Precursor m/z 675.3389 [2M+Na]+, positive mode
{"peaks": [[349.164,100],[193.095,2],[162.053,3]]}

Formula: C18H22N4O2
Smiles: CN(Cc1cc(-c2ccccc2)[nH]n1)C(=O)CN1CCCCC1=O
Instrument: Bruker timsTOF Pro 2
Collision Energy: 60 eV
Ccs: 251.6
